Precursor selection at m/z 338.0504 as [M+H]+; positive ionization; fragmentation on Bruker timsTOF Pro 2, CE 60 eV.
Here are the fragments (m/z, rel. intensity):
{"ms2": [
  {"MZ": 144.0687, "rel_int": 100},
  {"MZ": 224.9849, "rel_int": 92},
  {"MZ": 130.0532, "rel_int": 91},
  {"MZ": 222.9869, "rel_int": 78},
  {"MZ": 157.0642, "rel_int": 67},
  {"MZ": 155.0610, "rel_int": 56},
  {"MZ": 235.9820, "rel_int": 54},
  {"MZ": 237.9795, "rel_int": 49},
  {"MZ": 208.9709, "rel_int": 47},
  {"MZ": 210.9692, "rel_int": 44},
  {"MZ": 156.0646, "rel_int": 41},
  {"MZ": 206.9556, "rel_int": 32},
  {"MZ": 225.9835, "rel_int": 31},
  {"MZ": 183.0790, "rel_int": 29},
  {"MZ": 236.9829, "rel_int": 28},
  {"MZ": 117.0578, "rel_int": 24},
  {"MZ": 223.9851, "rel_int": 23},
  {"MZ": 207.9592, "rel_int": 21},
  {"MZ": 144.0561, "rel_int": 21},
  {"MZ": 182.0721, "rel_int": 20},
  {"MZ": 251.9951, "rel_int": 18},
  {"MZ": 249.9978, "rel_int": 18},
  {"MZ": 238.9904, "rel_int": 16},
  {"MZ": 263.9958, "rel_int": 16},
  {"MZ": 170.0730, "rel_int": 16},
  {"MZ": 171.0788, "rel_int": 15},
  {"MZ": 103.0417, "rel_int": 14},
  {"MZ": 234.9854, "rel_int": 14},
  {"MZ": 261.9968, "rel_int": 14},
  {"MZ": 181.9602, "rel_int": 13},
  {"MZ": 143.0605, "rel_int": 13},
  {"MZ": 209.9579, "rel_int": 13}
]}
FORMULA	C14H16BrN3O2
SMILES	CC1COC(CO)CN1c1ncnc2ccc(Br)cc12
